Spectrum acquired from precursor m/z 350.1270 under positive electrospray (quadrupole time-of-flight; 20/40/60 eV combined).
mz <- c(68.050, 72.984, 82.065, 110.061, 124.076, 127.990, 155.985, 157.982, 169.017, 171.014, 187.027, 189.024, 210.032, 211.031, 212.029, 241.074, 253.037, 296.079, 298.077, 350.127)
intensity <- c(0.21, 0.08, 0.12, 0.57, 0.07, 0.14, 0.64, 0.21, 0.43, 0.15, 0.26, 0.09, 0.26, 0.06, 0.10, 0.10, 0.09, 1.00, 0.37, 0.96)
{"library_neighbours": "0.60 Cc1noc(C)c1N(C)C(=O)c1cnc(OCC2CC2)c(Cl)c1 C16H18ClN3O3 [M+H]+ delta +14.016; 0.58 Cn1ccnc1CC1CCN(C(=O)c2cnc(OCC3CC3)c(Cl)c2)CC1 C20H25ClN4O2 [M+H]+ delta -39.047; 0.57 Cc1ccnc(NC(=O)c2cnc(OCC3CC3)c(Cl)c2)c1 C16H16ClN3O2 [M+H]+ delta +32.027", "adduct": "[M+H]+", "formula": "C17H20ClN3O3", "fragments": "296.079 C13H15ClN3O3+, 210.032 C10H9ClNO2+, 187.027 C7H8ClN2O2+, 169.017 C7H6ClN2O+, 155.985 C6H3ClNO2+, 127.990 C5H3ClNO+, 110.061 C6H8NO+, 68.050 C4H6N+", "smiles": "o1nc(C)c(CN(C)C(=O)c2cnc(OCC3CC3)c(Cl)c2)c1C"}
